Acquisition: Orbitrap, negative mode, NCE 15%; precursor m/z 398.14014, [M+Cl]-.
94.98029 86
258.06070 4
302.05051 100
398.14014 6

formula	C19H26ClN3O2
rdbe	8
smiles	Cn1cc(CCNC(=O)NC2CCC(CO)CC2)c2ccc(Cl)cc21
